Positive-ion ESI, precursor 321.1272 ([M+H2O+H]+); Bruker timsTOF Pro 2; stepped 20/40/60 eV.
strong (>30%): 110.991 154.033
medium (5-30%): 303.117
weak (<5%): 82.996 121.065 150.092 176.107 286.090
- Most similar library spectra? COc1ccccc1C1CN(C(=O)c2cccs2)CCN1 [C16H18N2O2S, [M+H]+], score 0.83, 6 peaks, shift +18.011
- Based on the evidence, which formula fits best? C16H18N2O2S
- Exercise: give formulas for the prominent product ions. 303.117 C16H19N2O2S+; 154.033 C7H8NOS+; 110.991 C5H3OS+
- What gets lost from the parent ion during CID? H2O (water) to 303.117
- Compound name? 2-(4-methoxyphenyl)-1-(thiophene-2-carbonyl)piperazine
- What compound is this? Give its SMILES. COc1ccc(C2CNCCN2C(=O)c2cccs2)cc1
